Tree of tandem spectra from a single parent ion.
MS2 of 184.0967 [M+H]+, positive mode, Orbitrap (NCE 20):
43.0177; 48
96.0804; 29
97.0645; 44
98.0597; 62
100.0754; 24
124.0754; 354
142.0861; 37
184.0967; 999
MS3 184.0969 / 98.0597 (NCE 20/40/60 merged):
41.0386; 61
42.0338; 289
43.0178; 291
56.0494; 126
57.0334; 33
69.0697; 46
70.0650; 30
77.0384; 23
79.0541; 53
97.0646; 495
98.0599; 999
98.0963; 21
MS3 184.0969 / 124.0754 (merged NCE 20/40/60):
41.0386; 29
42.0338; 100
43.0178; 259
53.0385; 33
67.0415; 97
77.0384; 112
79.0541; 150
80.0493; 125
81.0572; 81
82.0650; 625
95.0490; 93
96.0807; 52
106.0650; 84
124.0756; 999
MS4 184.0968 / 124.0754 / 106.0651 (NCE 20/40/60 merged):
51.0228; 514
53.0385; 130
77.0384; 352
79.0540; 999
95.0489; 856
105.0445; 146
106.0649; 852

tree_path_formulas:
C9H14NO3+, minus C4H6O2 gives C5H8NO+
C9H14NO3+, minus C2H4O2 gives C7H10NO+, minus H2O gives C7H8N+
Formula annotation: C9H13NO3. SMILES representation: Cc1noc(C)c1C(C)CC(=O)O.
